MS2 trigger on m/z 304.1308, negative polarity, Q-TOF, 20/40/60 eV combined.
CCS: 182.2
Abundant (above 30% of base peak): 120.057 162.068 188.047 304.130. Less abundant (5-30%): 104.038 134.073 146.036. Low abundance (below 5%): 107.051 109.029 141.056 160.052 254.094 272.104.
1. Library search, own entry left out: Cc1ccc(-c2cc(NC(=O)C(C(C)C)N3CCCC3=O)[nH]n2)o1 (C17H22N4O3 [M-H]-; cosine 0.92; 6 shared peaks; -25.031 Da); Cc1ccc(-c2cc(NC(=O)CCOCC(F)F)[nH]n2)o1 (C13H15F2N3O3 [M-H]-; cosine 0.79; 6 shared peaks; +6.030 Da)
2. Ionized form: [M-H]-
3. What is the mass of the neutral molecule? 305.1376
4. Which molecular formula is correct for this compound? C15H19N3O4
5. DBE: 8
6. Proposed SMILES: COC(=O)CCCCC(=O)Nc1cc(-c2ccc(C)o2)n[nH]1
7. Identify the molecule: methyl 5-{[3-(5-methylfuran-2-yl)-1H-pyrazol-5-yl]carbamoyl}pentanoate
